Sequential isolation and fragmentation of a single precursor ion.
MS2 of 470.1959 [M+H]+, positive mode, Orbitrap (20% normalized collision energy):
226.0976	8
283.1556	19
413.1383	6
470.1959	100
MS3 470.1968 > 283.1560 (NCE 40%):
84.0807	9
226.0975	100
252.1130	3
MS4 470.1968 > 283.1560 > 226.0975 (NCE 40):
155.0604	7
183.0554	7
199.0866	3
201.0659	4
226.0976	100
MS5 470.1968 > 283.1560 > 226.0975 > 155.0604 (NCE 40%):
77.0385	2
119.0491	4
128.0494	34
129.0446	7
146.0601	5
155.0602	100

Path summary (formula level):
C24H29ClN5O3+ -(C8H10ClNO2)-> C16H19N4O+ -(C3H7N)-> C13H12N3O+ -(C3H5NO)-> C10H7N2+
What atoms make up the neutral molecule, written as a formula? C24H28ClN5O3. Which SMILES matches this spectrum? COc1cc(OC)c(NC(=O)Nc2ccc3nc(N4CCN(C)CC4)cc(C)c3c2)cc1Cl.
